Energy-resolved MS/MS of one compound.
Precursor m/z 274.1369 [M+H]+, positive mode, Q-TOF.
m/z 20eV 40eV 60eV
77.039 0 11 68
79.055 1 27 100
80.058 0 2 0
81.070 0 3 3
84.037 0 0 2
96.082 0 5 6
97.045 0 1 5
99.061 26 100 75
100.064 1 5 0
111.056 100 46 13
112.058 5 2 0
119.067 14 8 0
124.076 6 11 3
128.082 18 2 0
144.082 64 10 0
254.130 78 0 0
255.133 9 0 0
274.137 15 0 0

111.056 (C5H7N2O+) rules the low-energy spectrum, and 79.055 (C6H7+) rules the high-energy one.
Q: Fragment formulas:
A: 254.130 C12H17FN3O2+, 144.082 C7H11FNO+, 128.082 C5H10N3O+, 119.067 C6H9F2+, 111.056 C5H7N2O+, 99.061 C6H8F+, 79.055 C6H7+
Q: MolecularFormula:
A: C12H17F2N3O2
Q: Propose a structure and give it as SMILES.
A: Cc1noc(CCNC(=O)C2CCC(F)(F)CC2)n1
